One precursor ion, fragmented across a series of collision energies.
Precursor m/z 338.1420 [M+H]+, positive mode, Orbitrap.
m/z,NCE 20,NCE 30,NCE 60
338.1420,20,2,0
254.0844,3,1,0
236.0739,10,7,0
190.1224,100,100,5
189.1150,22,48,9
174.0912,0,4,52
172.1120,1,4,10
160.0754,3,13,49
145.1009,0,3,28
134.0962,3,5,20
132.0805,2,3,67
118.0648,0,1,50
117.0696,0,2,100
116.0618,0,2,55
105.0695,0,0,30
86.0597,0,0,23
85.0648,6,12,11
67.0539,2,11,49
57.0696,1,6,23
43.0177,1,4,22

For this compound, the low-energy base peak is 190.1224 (C12H16NO+) and the high-energy base peak is 117.0696 (C9H9+).
1. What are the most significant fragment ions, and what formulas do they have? 190.1224 C12H16NO+; 189.1150 C12H15NO+; 174.0912 C11H12NO+; 172.1120 C12H14N+; 160.0754 C10H10NO+; 134.0962 C9H12N+; 132.0805 C9H10N+; 118.0648 C8H8N+
2. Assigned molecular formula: C17H23NO4S
3. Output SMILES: N1(C(=O)C(C)S(=O)(=O)C2CCOCC2)CCc2ccccc2C1
